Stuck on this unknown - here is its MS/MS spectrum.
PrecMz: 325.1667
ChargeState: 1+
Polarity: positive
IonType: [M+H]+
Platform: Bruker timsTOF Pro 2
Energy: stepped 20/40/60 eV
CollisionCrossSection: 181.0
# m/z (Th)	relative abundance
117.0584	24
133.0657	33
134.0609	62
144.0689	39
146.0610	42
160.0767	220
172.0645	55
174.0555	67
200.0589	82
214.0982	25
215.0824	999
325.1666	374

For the [M+H]+ case the neutral comes to 325.1667 - 1.0073 = 324.1594 Da.
Elemental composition C18H20N4O2 (+2.5 ppm, RDBE 11), picked from 34 formulas within 10 ppm.
Fragment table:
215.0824 C12H11N2O2+, loss of C6H10N2
200.0589 C11H8N2O2+, loss of C7H13N2
172.0645 C10H8N2O+, loss of C8H13N2O
144.0689 C9H8N2+, loss of C9H13N2O2
Fragment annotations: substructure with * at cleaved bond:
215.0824 *C(=O)c1nc(-c2cccc(OC)c2)[nH]c1C
The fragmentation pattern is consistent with COc1cccc(-c2nc(C(=O)NC3CCC(C#N)C3)c(C)[nH]2)c1, formula C18H20N4O2.
